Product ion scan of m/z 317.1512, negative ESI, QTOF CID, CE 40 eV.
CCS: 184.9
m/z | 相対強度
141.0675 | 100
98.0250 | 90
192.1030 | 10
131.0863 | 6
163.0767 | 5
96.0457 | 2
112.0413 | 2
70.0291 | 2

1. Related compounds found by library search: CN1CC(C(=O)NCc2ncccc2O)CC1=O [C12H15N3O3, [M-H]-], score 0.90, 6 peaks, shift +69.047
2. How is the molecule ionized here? [M-H]-
3. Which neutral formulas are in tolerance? C17H22N2O4 (+1.6 ppm), C7H24Cl2N10 (+7.0 ppm), C15H21F3N2O2 (+9.3 ppm); 33 CHNOPSFCl formulas within 10 ppm
4. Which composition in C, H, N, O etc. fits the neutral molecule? C17H22N2O4
5. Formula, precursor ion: C17H21N2O4-
6. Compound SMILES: Cc1cccc(CC(CNC(=O)C2CC(=O)N(C)C2)C(=O)O)c1
